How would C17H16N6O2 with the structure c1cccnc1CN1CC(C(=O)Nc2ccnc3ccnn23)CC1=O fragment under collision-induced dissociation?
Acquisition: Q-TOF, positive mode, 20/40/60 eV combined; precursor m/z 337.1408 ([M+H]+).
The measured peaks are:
<ions>
  <ion mz="65.0388" intensity="4"/>
  <ion mz="92.0498" intensity="70" label="C6H6N+"/>
  <ion mz="94.0402" intensity="4"/>
  <ion mz="108.0556" intensity="4"/>
  <ion mz="109.0765" intensity="7" label="C6H9N2+"/>
  <ion mz="121.0765" intensity="40" label="C7H9N2+"/>
  <ion mz="135.0670" intensity="100" label="C6H7N4+"/>
  <ion mz="147.0924" intensity="6" label="C9H11N2+"/>
  <ion mz="175.0867" intensity="7" label="C10H11N2O+"/>
  <ion mz="203.0820" intensity="60" label="C11H11N2O2+"/>
  <ion mz="229.0721" intensity="10" label="C11H9N4O2+"/>
  <ion mz="337.1413" intensity="73" label="C17H17N6O2+"/>
</ions>
Collision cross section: 181.9
